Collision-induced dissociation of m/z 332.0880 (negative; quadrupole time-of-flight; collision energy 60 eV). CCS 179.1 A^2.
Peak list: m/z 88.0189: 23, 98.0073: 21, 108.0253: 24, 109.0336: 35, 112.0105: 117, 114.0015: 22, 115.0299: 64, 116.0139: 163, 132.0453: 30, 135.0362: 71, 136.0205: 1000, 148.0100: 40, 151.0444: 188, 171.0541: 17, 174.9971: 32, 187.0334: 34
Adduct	[M-H]-
Neutral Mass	333.0947
Precursor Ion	C16H15FN3O2S-
Fragments	151.0444 C8H6FNO-; 136.0205 C7H3FNO-; 116.0139 C7H2NO-
Formula	C16H16FN3O2S
Smiles	CC(=O)Nc1ccc(F)c(C(=O)N(c2nc(C)cs2)C2CC2)c1
Name	N-cyclopropyl-5-acetamido-2-fluoro-N-(4-methyl-1,3-thiazol-2-yl)benzamide
